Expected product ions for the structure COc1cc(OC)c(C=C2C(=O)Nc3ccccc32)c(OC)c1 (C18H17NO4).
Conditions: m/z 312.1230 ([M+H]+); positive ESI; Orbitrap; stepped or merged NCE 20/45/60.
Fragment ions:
312.1235:999 = C18H18NO4+
158.0603:849 = C10H8NO+
279.0898:284 = C17H13NO3+
130.0652:216
236.0713:208 = C15H10NO2+
280.0979:125 = C17H14NO3+
266.0820:116 = C16H12NO3+
265.0741:93 = C16H11NO3+
264.0664:88 = C16H10NO3+
296.0929:65 = C17H14NO4+
268.0977:64 = C16H14NO3+
250.0870:62 = C16H12NO2+
208.0763:58
251.0586:38 = C15H9NO3+
254.0819:37 = C15H12NO3+
180.0812:36
222.0557:36
235.0636:31 = C15H9NO2+
269.1054:30 = C16H15NO3+
146.0602:30 = C9H8NO+
